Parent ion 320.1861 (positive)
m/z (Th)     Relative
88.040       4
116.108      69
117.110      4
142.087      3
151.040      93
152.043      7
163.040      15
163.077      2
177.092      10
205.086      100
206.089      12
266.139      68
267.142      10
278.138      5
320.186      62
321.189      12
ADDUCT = [M+H]+
CANDIDATE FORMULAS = C18H25NO4 (+1.5 ppm), C8H24ClF2N9 (-7.2 ppm), C18H26ClN3 (-8.5 ppm), C15H29NO4S (-9.1 ppm), C13H23F2N5O2 (-9.9 ppm); 21 CHNOPSFCl formulas within 10 ppm
FORMULA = C18H25NO4
GROUPS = amide; methoxy; benzene ring
SMILES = COc1ccc(C(=O)N2CCOCCC2C)c(OCC2CC2)c1
NAME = 4-[2-(cyclopropylmethoxy)-4-methoxybenzoyl]-5-methyl-1,4-oxazepane
INSTRUMENT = Bruker timsTOF Pro 2
COLLISION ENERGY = 20 eV
CCS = 176.0
